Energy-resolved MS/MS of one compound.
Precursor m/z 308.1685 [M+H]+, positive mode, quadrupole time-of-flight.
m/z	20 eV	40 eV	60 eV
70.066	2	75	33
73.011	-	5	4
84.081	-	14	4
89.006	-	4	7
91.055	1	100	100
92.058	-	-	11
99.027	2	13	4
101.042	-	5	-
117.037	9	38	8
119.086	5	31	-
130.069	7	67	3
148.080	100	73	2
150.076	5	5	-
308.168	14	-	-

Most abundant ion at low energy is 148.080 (C6H14NOS+); at high energy it is 91.055 (C7H7+).
1. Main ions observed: 148.080 C6H14NOS+, 130.069 C6H12NS+, 119.086 C9H11+, 117.037 C5H9OS+, 99.027 C5H7S+, 91.055 C7H7+, 84.081 C5H10N+, 70.066 C4H8N+
2. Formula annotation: C17H25NO2S
3. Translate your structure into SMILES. C1CS(=O)CCC1N(C)C(=O)CC(CC)c1ccccc1
